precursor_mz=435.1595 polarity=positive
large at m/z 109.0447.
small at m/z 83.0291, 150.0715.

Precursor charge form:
[M+H]+
What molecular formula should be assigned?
C21H24ClFN4O3
Report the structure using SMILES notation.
CC1CN(Cc2ccc(F)cc2)CCN1C(=O)COc1ccc(Cl)cc1NC(N)=O
MS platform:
Orbitrap ID-X
Energy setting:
60% (normalized)
